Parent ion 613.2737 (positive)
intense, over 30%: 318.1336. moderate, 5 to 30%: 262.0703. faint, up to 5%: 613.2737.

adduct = [2M+Na]+
neutral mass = 295.1433
formula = C16H17N5O
rdbe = 11
smiles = CC(C)(C)n1c(NC(=O)c2cnccn2)nc2ccccc21
instrument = Bruker timsTOF Pro 2
collision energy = 20/40/60 eV combined
ccs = 257.5
